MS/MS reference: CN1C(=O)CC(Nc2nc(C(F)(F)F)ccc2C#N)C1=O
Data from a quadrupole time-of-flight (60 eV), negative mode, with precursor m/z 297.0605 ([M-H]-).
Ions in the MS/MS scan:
[65.0147(6) [C3HN2-] / 68.9957(4) [CF3-] / 89.0145(13) [C5HN2-] / 91.0305(3) [C5H3N2-] / 115.0294(8) [C7H3N2-] / 116.0250(100) [C6H2N3-] / 124.0003(4) / 144.0071(3) [C6HF3N-] / 159.0178(11) [C6H2F3N2-] / 161.0330(6) [C6H4F3N2-] / 185.0334(27) [C8H4F3N2-] / 186.0278(31) [C7H3F3N3-]]
Ion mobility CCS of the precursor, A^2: 159.6
